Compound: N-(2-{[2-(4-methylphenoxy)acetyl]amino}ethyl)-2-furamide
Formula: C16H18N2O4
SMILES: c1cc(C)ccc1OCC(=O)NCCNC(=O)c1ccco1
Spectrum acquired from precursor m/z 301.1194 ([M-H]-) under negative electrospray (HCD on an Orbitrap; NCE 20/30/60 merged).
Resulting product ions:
106.0653  36, 107.0494  54 C7H7O-, 111.0086  100, 243.1143  64 C14H15N2O2-
